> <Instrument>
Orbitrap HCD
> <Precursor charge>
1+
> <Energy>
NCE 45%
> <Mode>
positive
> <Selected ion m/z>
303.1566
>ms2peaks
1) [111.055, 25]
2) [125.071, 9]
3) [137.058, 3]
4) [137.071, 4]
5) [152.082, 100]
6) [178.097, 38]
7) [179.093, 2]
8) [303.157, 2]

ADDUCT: [M+H]+
NEUTRAL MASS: 302.1491
FORMULA: C14H18N6O2
GROUPS: methoxy, piperazine, pyrimidine
SMILES: COc1cc(N2CCN(c3nccn(C)c3=O)CC2)ncn1
